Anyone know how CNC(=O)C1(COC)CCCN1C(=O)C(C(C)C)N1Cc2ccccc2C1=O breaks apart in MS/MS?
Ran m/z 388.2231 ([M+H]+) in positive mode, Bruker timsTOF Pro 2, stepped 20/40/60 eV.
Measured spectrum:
small: [357.184	356.198]
medium: [146.061	134.061]
large: [216.103	188.108]
Ion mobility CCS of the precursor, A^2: 189.6
